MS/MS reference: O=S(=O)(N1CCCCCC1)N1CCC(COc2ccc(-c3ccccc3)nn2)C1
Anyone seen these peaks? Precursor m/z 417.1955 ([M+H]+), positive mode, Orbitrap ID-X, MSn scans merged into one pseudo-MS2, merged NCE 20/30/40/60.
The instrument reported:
- low abundance, ≤ 5 %: 69.0697 [C5H9+],339.0826
- less abundant, 5–30 %: 41.0386 [C3H5+],42.0338 [C2H4N+],44.0494 [C2H6N+],55.0542 [C4H7+],70.0650 [C4H8N+],79.0210,82.0649 [C5H8N+],84.0806 [C5H10N+],93.9957 [CH4NO2S+],98.0963 [C6H12N+],148.0425 [C5H10NO2S+],162.0583 [C6H12NO2S+],280.0098,297.0362,318.0906 [C15H16N3O3S+],417.1952 [C21H29N4O3S+]
- abundant, > 30 %: 191.0848 [C7H15N2O2S+],245.1318 [C11H21N2O2S+]
